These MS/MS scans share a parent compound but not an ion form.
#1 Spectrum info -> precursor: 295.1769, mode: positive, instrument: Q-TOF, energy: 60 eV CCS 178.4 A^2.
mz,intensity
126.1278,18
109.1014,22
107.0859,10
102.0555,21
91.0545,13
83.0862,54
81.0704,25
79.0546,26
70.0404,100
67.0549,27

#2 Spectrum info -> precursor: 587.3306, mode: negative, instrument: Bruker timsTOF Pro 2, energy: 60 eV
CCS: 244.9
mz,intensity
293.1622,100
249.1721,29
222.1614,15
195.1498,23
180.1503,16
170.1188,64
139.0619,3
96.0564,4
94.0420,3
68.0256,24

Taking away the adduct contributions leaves 294.1696 from 295.1769 as [M+H]+, 294.1689 from 587.3306 as [2M-H]-.
1. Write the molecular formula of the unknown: C14H22N4O3
2. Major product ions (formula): from the [2M-H]- precursor, 293.1622 C14H21N4O3-; 249.1721 C13H21N4O-; 170.1188 C9H16NO2-; 96.0564 C4H6N3-; 68.0256 C2H2N3-
3. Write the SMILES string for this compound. C(C1CCCCC1)C(NC(=O)C(C)n1cncn1)C(=O)O
